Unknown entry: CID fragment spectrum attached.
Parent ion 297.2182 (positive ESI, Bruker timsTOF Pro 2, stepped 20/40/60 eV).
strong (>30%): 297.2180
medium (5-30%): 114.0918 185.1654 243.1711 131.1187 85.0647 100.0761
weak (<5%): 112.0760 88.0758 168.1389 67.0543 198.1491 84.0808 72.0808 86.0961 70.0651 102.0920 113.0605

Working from [M+H]+: M = 297.2182 - 1.0073 = 296.2109 Da.
Even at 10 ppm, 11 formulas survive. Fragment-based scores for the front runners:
C16H28N2O3 +3.1 ppm, 98%
C10H29N6O2P +6.6 ppm, 73%
C11H26F2N6O -9.1 ppm, 70%
The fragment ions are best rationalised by C16H28N2O3 (delta +3.1 ppm, RDBE 4).
Reading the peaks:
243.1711 C12H23N2O3+, loss of C4H6
185.1654 C10H21N2O+, loss of C6H8O2
131.1187 C6H15N2O+, loss of C10H14O2
114.0918 C6H12NO+, loss of C10H17NO2
112.0760 C6H10NO+, loss of C10H19NO2
100.0761 C5H10NO+, loss of C11H19NO2; methylene-morpholinium
85.0647 C5H9O+, loss of C11H20N2O2
Suggested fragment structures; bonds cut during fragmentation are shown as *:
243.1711 *N(CC1CN(C)CCO1)C(=O)C1CCCOC1
185.1654 *N(CC1CC1)CC1CN(C)CCO1
131.1187 *N(*)CC1CN(C)CCO1
114.0918 *CC1CN(C)CCO1
Structure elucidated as CN1CCOC(CN(CC2CC2)C(=O)C2CCCOC2)C1; its formula is C16H28N2O3.
